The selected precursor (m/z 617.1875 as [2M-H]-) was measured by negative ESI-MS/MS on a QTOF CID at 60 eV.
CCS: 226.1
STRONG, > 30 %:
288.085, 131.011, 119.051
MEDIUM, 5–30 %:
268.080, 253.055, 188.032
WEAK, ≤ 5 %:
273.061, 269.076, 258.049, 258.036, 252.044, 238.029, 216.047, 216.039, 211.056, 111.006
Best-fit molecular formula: C16H14F3NO2. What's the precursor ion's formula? C32H27F6N2O4-. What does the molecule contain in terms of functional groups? amide; phenol; benzene ring; aryl fluoride. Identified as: 2,3,4-trifluoro-N-[1-(3-hydroxyphenyl)ethyl]-N-methylbenzamide. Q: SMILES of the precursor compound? c1ccc(O)cc1C(C)N(C)C(=O)c1ccc(F)c(F)c1F.
